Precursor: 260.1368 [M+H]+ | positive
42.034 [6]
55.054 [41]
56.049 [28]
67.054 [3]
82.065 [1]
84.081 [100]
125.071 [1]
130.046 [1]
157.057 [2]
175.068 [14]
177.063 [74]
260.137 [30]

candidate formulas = C12H16F3N3 (-0.4 ppm), C10H13N9 (+0.5 ppm), C7H14FN9O (-3.9 ppm), C9H17F4N3O (-4.8 ppm)
formula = C12H16F3N3
precursor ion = C12H17F3N3+
fragments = 177.063 C7H8F3N2+; 84.081 C5H10N+; 55.054 C4H7+
diagnostic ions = 84.081 = tetrahydropyridinium (piperidine type)
smiles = FC(F)(F)c1cc(N(C)C2CCNCC2)ccn1
instrument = Orbitrap ID-X
collision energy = merged NCE 15/20/30/60
